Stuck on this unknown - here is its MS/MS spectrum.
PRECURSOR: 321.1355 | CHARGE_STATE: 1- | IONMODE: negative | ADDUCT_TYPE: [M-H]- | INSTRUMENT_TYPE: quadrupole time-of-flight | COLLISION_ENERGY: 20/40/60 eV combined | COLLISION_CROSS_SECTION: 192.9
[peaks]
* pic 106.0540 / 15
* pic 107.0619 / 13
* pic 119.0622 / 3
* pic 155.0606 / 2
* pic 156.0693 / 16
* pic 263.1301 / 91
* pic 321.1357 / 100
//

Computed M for [M-H]-: 321.1355 + 1.0073 = 322.1428
My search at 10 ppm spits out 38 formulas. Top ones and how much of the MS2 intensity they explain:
C18H18N4O2 -0.6 ppm, 100%
C10H22N6O4S +1.4 ppm, 100%
C15H19FN4O3 -4.2 ppm, 100%
C11H15FN10O +4.2 ppm, 100%
C16H23N2O3P -5.8 ppm, 100%
Tied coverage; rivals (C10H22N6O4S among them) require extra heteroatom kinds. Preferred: C18H18N4O2, -0.6 ppm, RDBE 12.
Which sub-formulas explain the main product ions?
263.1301 C16H15N4-, loss of C2H2O2
156.0693 C10H8N2-, loss of C8H9N2O2
119.0622 C7H7N2-, loss of C11H10N2O2
107.0619 C6H7N2-, loss of C12H10N2O2
106.0540 C6H6N2-, loss of C12H11N2O2
Annotation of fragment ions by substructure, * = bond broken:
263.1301 *Nc1cccc(NCc2ccc(-n3ccnc3)cc2)c1
156.0693 *Cc1ccc(-n2ccnc2)cc1
119.0622 *CNc1cccc(N*)c1
107.0619 *Nc1cccc(N*)c1
These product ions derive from O=C(CO)Nc1cccc(NCc2ccc(-n3ccnc3)cc2)c1, molecular formula C18H18N4O2.
